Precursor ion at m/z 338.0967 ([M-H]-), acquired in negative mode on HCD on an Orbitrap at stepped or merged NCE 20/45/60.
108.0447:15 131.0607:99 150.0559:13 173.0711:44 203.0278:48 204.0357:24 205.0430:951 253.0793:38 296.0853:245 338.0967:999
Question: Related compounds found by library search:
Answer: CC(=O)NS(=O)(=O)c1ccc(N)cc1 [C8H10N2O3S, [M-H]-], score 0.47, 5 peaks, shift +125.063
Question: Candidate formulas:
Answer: C8H21ClF2N5O3P (+0.3 ppm), C18H17N3O2S (-0.5 ppm), C11H20ClFN5O2P (+3.7 ppm), C9H17F4N3O6 (-4.0 ppm); 36 CHNOPSFCl formulas within 5 ppm
Question: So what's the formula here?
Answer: C18H17N3O2S
Question: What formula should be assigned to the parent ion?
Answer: C18H16N3O2S-
Question: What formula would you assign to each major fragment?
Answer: 296.0853 C16H14N3OS-, 253.0793 C15H13N2S-, 205.0430 C10H9N2OS-, 203.0278 C10H7N2OS-
Question: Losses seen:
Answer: C2H2O (ketene) to 296.0853
Question: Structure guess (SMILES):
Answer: c12c(sc3nc(C)nc(Oc4cccc(NC(C)=O)c4)c13)CCC2
